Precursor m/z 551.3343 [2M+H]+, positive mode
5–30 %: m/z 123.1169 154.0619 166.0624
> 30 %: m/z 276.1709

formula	C15H21N3O2
fragments	276.1709 C15H22N3O2+, 154.0619 C6H8N3O2+, 123.1169 C9H15+
smiles	COc1cncc(C(=O)N2CC3(CCC3)C2C(C)C)n1
instrument	Bruker timsTOF Pro 2
collision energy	20 eV
ccs	235.6
